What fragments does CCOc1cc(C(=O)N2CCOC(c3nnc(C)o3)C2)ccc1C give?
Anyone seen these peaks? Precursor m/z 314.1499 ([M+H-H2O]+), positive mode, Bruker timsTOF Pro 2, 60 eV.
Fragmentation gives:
x: [77.038,89.039,91.054,95.061,105.034,115.055,117.034,117.070,127.055,135.045,145.065,147.044]
relInt: [6,100,44,15,3,62,38,25,10,19,3,58]
label: ["C6H5+","C7H5+","C7H7+","C5H7N2+","C7H5O+","C9H7+","C8H5O+","C9H9+",null,"C8H7O2+","C10H9O+","C9H7O2+"]
CCS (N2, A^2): 174.3
